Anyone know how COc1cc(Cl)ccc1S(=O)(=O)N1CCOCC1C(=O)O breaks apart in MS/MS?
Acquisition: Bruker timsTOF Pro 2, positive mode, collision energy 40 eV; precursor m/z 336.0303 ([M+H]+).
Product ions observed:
Mz: 77.039 | ab: 28 | ann: C6H5+ / Mz: 85.052 | ab: 13 | ann: C4H7NO+ / Mz: 86.060 | ab: 24 | ann: C4H8NO+ / Mz: 111.000 | ab: 100 | ann: C6H4Cl+ / Mz: 113.015 | ab: 21 | ann: C6H6Cl+ / Mz: 129.011 | ab: 22 | ann: C6H6ClO+ / Mz: 157.005 | ab: 46 / Mz: 204.972 | ab: 62 | ann: C7H6ClO3S+
